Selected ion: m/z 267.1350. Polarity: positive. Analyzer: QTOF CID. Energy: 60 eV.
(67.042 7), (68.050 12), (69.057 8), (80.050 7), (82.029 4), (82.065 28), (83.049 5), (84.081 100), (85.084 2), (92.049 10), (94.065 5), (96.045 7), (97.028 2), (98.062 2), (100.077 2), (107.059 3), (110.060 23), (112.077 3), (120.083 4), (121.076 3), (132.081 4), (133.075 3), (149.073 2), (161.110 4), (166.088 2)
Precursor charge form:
[M+H]+
Which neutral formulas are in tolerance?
C12H23ClO4 (-2.9 ppm), C13H18N2O4 (+4.0 ppm), C11H15FN6O (-5.3 ppm); 17 CHNOPSFCl formulas within 10 ppm
Formula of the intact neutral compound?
C13H18N2O4
Structure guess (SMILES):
Cc1noc(C)c1CC(=O)N1CCC(C)(C(=O)O)C1
